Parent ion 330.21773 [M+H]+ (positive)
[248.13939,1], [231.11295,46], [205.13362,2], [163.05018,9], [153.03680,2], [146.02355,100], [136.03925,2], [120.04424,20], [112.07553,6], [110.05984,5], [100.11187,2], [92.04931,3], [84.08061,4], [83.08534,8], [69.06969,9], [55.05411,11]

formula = C19H27N3O2
fragments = 231.11295 C13H15N2O2+, 163.05018 C8H7N2O2+, 146.02355 C8H4NO2+, 120.04424 C7H6NO+, 55.05411 C4H7+
diagnostic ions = 84.08061 = tetrahydropyridinium (piperidine type)
groups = amide, urea, benzene ring, piperidine
smiles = O=C(Nc1cccc(C(=O)N2CCCCC2)c1)NC1CCCCC1
instrument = Orbitrap ID-X
collision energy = NCE 60%
